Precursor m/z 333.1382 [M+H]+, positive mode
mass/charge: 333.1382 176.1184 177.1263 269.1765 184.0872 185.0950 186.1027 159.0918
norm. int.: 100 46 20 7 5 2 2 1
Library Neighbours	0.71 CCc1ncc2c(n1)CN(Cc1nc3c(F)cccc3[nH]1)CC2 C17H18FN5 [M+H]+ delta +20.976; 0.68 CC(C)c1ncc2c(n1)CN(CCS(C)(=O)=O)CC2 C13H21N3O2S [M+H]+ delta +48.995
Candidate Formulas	C16H20N4O2S (+0.7 ppm), C15H24O6S (+4.7 ppm), C21H17FN2O (-4.7 ppm); 32 CHNOPSFCl formulas within 5 ppm
Formula	C16H20N4O2S
Groups	sulfonamide; pyridine; piperidine
Smiles	Cc1ccc(S(=O)(=O)Nc2ccc(N3CCCCC3)nc2)cn1
Instrument	Orbitrap ID-X
Collision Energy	NCE 20
